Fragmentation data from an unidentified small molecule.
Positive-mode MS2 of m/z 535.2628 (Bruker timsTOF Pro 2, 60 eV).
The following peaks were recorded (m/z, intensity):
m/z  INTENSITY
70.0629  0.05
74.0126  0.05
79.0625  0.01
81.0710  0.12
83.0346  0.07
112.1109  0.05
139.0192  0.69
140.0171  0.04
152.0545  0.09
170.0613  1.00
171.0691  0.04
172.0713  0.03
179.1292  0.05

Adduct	[2M+H]+
Formula	C14H18FNO3
Name	2-fluoro-4-hydroxy-N-methyl-N-[(1r,4r)-4-hydroxycyclohexyl]benzamide
Smiles	CN(C(=O)c1ccc(O)cc1F)C1CCC(O)CC1
